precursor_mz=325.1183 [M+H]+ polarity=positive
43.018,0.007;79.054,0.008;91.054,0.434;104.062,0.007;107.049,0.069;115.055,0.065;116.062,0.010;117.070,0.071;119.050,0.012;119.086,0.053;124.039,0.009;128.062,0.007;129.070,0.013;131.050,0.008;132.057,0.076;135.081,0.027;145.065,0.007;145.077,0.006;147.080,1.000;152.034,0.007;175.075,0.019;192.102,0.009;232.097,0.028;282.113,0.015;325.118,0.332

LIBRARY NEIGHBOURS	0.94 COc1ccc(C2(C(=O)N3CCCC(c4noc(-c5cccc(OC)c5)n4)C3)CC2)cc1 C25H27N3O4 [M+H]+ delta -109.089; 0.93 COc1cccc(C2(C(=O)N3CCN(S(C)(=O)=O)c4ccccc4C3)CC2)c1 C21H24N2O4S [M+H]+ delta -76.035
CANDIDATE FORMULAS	C18H16N2O4 (+0.1 ppm), C10H17F5N2O4 (+0.5 ppm), C12H21ClF4O3 (-1.6 ppm); 32 CHNOPSFCl formulas within 5 ppm
FORMULA	C18H16N2O4
NAME	N-[3-(FURAN-2-YL)-1,2-OXAZOL-5-YL]-1-(4-METHOXYPHENYL)CYCLOPROPANE-1-CARBOXAMIDE
SMILES	c1(NC(=O)C2(c3ccc(OC)cc3)CC2)cc(-c2ccco2)no1
INSTRUMENT	Orbitrap ID-X
COLLISION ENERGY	NCE 20/30/60 merged
